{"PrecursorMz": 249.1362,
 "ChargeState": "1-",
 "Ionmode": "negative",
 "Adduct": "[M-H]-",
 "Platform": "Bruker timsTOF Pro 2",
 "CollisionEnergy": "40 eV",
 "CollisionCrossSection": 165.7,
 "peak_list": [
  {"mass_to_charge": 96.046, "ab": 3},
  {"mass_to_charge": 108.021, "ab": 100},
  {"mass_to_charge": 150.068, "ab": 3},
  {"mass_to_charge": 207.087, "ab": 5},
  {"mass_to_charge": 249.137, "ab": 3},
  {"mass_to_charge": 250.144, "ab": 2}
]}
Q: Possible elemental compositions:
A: C12H18N4O2 (+2.0 ppm), C9H19FN4O3 (-2.6 ppm), C12H26OS2 (+3.9 ppm), C11H23ClN2O2 (-5.3 ppm); 7 CHNOPSFCl formulas within 10 ppm
Q: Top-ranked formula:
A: C12H18N4O2
Q: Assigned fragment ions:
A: 207.087 C9H11N4O2-; 150.068 C7H8N3O-; 108.021 C4H2N3O-
Q: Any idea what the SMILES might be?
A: CC(C)n1cc(NC(=O)C2CCC(=O)N2C)cn1
